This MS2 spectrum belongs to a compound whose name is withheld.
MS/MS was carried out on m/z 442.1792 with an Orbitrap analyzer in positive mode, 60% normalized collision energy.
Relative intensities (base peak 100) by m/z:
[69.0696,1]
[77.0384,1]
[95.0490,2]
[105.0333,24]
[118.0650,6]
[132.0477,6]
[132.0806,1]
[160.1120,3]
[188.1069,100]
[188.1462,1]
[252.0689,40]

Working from [M+H]+: M = 442.1792 - 1.0073 = 441.1719 Da.
formula_candidates=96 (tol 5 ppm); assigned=C23H27N3O4S; error=-0.7 ppm; rdbe=12
Fragment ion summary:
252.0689 C12H14NO3S+, loss of C11H14N2O
132.0477 C5H10NOS+, loss of C18H18N2O3
118.0650 C8H8N+, loss of C15H20N2O4S
105.0333 C7H5O+, loss of C16H23N3O3S; benzoyl
Substructures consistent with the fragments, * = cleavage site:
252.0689 *C(=O)c1ccc(S(=O)(=O)N2CCCCC2)cc1
118.0650 *C1Cc2ccccc2N1*
105.0333 *C(=O)c1ccc(*)cc1
Conclusion: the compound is c12ccccc1CC(C(=O)NCC)N2C(=O)c1ccc(S(=O)(=O)N2CCCCC2)cc1, formula C23H27N3O4S.
